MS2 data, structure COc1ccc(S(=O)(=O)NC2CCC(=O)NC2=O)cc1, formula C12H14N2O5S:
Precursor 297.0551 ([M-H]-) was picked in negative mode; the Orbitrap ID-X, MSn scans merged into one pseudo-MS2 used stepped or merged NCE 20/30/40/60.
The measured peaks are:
61.9705 [2] (NOS-)
63.9623 [64] (O2S-)
78.9733 [7] (HNO2S-)
92.0267 [37] (C6H4O-)
93.0345 [8] (C6H5O-)
107.0376 [69]
108.0216 [9]
123.0451 [2]
155.9886 [17] (C6H4O3S-)
170.9994 [40] (C6H5NO3S-)
171.0118 [100] (C7H7O3S-)
183.0114 [4] (C8H7O3S-)
186.0228 [78] (C7H8NO3S-)
226.0542 [7] (C10H12NO3S-)
269.0596 [5] (C11H13N2O4S-)
270.0436 [10] (C11H12NO5S-)
297.0543 [65] (C12H13N2O5S-)
